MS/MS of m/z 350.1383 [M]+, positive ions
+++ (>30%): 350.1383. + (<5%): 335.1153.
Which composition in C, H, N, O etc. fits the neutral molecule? C21H20NO4+
What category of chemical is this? Alkaloids and derivatives / Protoberberine alkaloids and derivatives
Which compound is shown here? 13-Methylberberine
Proposed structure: COc1ccc2c(C)c3[n+](cc2c1OC)CCc1cc2c(cc1-3)OCO2
Where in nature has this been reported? Corydalis solida
Instrument: Orbitrap ID-X
CE: 20% (normalized)
